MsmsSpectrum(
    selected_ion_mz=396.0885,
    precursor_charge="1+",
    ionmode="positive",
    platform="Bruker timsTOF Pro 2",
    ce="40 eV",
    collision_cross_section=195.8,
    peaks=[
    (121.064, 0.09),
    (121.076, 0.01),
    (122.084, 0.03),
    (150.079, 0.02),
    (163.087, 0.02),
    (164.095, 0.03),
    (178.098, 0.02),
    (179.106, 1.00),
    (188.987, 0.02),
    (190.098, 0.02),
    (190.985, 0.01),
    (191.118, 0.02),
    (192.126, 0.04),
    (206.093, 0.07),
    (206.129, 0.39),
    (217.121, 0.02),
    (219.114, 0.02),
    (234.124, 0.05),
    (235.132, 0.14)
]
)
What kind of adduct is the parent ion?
[M+H]+
Which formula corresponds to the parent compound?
C18H19Cl2N3O3
Connectivity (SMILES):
CC(Oc1cccc(Cl)c1Cl)C(=O)Nc1ccc(N2CCOCC2)cn1
